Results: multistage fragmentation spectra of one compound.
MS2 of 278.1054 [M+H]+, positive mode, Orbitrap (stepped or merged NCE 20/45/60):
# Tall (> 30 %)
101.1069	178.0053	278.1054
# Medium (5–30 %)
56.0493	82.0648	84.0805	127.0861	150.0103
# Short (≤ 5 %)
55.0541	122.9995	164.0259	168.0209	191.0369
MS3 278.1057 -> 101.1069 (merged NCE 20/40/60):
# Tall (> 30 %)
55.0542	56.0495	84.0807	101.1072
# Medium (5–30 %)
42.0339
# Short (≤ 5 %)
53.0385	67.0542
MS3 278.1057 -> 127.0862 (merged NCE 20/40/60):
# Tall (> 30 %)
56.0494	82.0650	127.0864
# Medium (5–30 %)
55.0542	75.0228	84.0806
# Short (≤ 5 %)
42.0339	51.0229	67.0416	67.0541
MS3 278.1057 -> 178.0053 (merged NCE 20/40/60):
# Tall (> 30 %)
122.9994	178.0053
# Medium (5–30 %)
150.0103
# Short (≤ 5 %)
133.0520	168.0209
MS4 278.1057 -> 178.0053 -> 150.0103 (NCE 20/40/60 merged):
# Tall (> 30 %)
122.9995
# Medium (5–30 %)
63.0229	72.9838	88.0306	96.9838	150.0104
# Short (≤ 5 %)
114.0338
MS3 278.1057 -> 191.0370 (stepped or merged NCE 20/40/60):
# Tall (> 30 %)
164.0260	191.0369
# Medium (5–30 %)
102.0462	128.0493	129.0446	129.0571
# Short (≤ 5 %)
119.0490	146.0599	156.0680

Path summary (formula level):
C14H17ClN3O+ -(C9H4ClNO)-> C5H13N2+
C14H17ClN3O+ -(C8H6ClN)-> C6H11N2O+
C14H17ClN3O+ -(C5H12N2)-> C9H5ClNO+ -(CO)-> C8H5ClN+
C14H17ClN3O+ -(C4H9NO)-> C10H8ClN2+
1. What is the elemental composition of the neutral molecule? C14H16ClN3O
2. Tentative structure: O=C(NCC1CCNC1)c1cc2cc(Cl)ccc2[nH]1
3. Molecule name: 5-Chloro-N-(pyrrolidin-3-ylmethyl)-1H-indole-2-carboxamide
